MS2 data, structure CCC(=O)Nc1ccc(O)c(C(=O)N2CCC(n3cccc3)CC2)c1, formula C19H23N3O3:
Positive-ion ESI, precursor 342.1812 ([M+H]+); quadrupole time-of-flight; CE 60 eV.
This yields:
80.0509 68 C5H6N+
81.0347 12 C5H5O+
84.0821 20 C5H10N+
96.0818 19 C6H10N+
108.0455 100 C6H6NO+
108.0819 8 C7H10N+
109.0296 6
136.0401 20 C7H6NO2+
136.0765 15 C8H10NO+
149.0489 9 C8H7NO2+
164.0716 26 C9H10NO2+
192.0664 45 C10H10NO3+
Ion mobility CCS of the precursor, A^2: 186.2
